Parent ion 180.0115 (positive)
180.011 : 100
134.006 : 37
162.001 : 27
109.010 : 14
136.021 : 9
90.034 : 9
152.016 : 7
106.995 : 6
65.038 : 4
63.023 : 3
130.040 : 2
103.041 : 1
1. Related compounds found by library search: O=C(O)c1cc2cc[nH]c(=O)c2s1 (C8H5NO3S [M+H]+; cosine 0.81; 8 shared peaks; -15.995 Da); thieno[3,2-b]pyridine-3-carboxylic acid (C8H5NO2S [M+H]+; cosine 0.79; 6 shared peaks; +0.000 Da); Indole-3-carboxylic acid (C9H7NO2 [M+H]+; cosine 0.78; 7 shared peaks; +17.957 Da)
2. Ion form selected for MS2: [M+H]+
3. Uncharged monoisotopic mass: 179.0041
4. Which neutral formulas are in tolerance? C8H5NO2S (+0.7 ppm)
5. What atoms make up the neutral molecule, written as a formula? C8H5NO2S
6. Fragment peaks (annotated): 162.001 C8H4NOS+; 152.016 C7H6NOS+; 136.021 C7H6NS+; 134.006 C7H4NS+
7. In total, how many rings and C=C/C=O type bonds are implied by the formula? 7
8. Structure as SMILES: O=C(O)c1cccc2cnsc12
9. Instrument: Orbitrap ID-X
10. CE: stepped or merged NCE 20/45/60
